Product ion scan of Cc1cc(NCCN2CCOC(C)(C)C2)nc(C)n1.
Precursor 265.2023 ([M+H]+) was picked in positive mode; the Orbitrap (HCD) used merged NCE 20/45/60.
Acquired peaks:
- strong [30-100%]: 142.1226, 150.1026, 265.2023
- medium [5-30%]: 42.0337, 55.0541, 70.0649, 98.0963
- weak [0-5%]: 56.0493, 68.0492, 81.0697, 86.0598, 107.0602, 109.0759, 123.0916
